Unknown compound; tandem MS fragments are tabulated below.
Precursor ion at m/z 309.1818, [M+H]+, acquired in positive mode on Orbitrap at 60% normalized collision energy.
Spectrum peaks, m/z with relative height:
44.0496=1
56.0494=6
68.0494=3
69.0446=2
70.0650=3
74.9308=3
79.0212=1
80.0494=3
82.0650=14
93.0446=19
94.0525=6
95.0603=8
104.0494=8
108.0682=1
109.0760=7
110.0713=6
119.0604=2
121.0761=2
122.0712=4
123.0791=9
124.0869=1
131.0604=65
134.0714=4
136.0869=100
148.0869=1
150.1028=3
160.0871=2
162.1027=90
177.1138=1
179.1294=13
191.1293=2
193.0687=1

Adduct [M+H]+ -> M = 309.1818 - 1.0073 = 308.1745 Da
With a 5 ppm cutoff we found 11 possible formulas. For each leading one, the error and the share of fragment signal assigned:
C9H24N8O2S +0.7 ppm, 18%
C17H20N6 -1.4 ppm, 99%
C16H24N2O4 +3.0 ppm, 38%
m/z 136.0869 fits C17H20N6 (as C7H10N3+) and rules out C16H24N2O4.
Fragments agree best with C17H20N6, which has 11 rings plus double bonds and a -1.4 ppm error.
Top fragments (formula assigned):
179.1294 C9H15N4+, loss of C8H6N2
162.1027 C9H12N3+, loss of C8H9N3
136.0869 C7H10N3+, loss of C10H11N3
131.0604 C8H7N2+, loss of C9H14N4
123.0791 C6H9N3+, loss of C11H12N3
110.0713 C5H8N3+, loss of C12H13N3
95.0603 C5H7N2+, loss of C12H14N4
93.0446 C5H5N2+, loss of C12H16N4
82.0650 C5H8N+, loss of C12H13N5
Everything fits Cc1nccc(N2CCN(Cc3nc4ccccc4[nH]3)CC2)n1, a C17H20N6 molecule.
